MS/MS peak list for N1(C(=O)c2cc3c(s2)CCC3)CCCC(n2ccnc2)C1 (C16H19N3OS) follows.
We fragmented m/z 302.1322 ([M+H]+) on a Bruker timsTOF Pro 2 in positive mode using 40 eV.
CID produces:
# mass	Intensity
153.0182	5.0
151.0217	100.0
CCS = 175.1
